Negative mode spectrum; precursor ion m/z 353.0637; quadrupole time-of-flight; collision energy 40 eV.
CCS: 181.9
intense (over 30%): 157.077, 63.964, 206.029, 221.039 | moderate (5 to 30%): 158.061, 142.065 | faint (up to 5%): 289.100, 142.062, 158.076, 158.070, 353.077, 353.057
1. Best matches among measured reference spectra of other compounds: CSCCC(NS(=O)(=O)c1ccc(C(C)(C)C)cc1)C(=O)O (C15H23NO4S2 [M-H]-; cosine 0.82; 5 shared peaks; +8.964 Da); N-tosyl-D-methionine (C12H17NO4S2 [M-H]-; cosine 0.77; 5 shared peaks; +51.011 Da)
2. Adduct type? [M-H]-
3. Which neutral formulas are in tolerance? C15H18N2O4S2 (+0.5 ppm), C20H16Cl2N2 (+5.4 ppm), C11H15F5O7 (-8.0 ppm); 135 CHNOPSFCl formulas within 10 ppm
4. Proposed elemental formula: C15H18N2O4S2
5. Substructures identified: sulfone, sulfonamide, benzene ring, pyridine
6. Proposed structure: Cc1cnc2c(S(=O)(=O)NCC3CCS(=O)(=O)C3)cccc2c1
